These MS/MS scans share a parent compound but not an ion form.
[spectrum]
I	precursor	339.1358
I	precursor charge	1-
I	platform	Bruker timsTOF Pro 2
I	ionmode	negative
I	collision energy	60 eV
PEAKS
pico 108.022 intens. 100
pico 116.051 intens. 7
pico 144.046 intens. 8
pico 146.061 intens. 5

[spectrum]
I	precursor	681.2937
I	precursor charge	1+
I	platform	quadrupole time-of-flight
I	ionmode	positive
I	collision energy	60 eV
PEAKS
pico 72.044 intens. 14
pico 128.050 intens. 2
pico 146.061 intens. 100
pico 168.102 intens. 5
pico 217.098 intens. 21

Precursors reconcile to 340.1431 from 339.1358 as [M-H]-; 340.1432 from 681.2937 as [2M+H]+.
Formula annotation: C19H20N2O4
What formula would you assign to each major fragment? from the [2M+H]+ precursor, 217.098 C12H13N2O2+; 168.102 C9H14NO2+; 146.061 C9H8NO+; 72.044 C3H6NO+
SMILES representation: COc1ccc(OCCNC(=O)C2CC(=O)Nc3ccccc32)cc1
Can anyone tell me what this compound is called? N-[2-(4-methoxyphenoxy)ethyl]-2-oxo-1,2,3,4-tetrahydroquinoline-4-carboxamide
